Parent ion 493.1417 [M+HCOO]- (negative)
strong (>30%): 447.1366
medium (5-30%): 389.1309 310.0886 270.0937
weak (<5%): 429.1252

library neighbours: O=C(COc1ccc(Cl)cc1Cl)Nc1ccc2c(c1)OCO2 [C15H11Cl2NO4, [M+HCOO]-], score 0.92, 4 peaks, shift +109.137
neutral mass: 448.1435
candidate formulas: C25H21FN2O5 (+0.1 ppm), C14H23F3N4O9 (+4.0 ppm), C17H25F5N2O4S (-4.5 ppm); 134 CHNOPSFCl formulas within 5 ppm
formula: C25H21FN2O5
fragments: 447.1366 C25H20FN2O5-; 389.1309 C23H18FN2O3-; 310.0886 C18H13FNO3-; 270.0937 C16H13FNO2-
groups: amide, lactam, benzene ring, aryl fluoride
smiles: O=C(COc1cccc2c1CCN(Cc1ccc(F)cc1)C2=O)Nc1ccc2c(c1)OCO2
instrument: Orbitrap ID-X
collision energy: NCE 20%
